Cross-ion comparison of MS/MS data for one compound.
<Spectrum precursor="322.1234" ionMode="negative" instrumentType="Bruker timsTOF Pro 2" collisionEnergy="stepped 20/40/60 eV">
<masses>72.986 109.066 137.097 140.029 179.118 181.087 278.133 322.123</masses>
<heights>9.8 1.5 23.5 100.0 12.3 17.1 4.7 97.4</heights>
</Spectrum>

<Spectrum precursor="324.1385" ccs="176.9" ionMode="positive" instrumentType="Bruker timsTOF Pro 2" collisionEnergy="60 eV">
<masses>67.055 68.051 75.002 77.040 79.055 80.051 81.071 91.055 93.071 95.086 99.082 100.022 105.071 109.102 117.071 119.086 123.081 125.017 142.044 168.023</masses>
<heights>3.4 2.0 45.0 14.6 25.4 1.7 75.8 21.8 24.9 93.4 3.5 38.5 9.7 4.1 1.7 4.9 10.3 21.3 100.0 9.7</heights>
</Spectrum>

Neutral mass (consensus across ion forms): 323.1307 from 322.1234 as [M-H]-, 323.1312 from 324.1385 as [M+H]+
FORMULA: C15H21N3O3S
FRAGMENTS: from the [M+H]+ precursor, 142.044 C5H8N3S+; 95.086 C7H11+; 93.071 C7H9+; 81.071 C6H9+; 79.055 C6H7+
SMILES: O=C(O)CC1(CC(=O)Nc2nnc(C3CC3)s2)CCCCC1
